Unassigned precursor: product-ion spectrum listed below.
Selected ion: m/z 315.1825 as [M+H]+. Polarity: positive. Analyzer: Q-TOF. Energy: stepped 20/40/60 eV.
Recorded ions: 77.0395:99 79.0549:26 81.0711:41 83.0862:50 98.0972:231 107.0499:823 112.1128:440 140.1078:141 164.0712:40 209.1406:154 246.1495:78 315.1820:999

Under [M+H]+, neutral M equals 315.1825 - 1.0073 = 314.1752 Da.
28 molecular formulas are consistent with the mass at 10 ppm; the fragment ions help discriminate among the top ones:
C14H23FN4O3 -0.6 ppm, 100%
C17H22N4O2 +3.0 ppm, 100%
C14H26N4O2S -7.7 ppm, 100%
C10H19FN10O +7.9 ppm, 100%
Rather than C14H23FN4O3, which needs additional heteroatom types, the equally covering C17H22N4O2 is selected (+3.0 ppm, RDBE 9).
Peak-by-peak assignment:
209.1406 C10H17N4O+, loss of C7H6O
140.1078 C8H14NO+, loss of C9H9N3O
112.1128 C7H14N+, loss of C10H9N3O2
107.0499 C7H7O+, loss of C10H16N4O; hydroxybenzyl
98.0972 C6H12N+, loss of C11H11N3O2
Solution: N-cyclohexyl-N-[(4-hydroxyphenyl)methyl]-2-(1H-1,2,3-triazol-1-yl)acetamide (C17H22N4O2), SMILES O=C(Cn1ccnn1)N(Cc1ccc(O)cc1)C1CCCCC1.
